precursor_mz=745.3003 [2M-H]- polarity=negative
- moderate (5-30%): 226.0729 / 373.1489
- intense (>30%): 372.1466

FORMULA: C21H19N5O2
FRAGMENTS: 372.1466 C21H18N5O2-; 226.0729 C11H8N5O-
SMILES: c12ccccc1OCCCC2Nc1nc2c(cnn2-c2ccccc2)c(=O)[nH]1
INSTRUMENT: Bruker timsTOF Pro 2
COLLISION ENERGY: 20/40/60 eV combined
CCS: 284.8
